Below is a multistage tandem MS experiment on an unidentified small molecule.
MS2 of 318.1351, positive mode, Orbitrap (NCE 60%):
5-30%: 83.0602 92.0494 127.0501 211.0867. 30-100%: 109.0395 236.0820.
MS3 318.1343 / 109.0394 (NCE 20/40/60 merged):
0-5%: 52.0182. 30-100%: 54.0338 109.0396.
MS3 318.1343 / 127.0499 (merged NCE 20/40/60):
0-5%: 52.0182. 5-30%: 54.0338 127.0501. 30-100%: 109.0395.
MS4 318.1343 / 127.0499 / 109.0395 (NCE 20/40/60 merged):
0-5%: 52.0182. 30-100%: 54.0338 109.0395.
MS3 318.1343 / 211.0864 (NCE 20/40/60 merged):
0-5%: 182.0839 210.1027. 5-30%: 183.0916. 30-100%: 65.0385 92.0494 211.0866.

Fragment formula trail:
C18H16N5O+, minus C13H11N3 gives C5H5N2O+
adduct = [M+H]+
formula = C18H15N5O
smiles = n1c(-c2ccc(NC(=O)c3ccn(C)n3)cc2)[nH]c2ccccc12
